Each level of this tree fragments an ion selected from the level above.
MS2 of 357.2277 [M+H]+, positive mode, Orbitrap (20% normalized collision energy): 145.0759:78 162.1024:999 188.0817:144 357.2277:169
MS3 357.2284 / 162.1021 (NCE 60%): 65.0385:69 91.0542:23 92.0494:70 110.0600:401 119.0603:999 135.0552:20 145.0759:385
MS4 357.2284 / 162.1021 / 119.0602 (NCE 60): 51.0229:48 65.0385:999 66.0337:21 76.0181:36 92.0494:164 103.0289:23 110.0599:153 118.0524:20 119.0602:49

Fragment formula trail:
C20H29N4O2+, minus C11H17NO2 gives C9H12N3+, minus C2H5N gives C7H7N2+
Question: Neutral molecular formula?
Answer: C20H28N4O2
Question: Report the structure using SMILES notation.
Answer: c1(CNC(=O)NC2CCC3(CCOCC3)CC2)cn2cc(C)ccc2n1
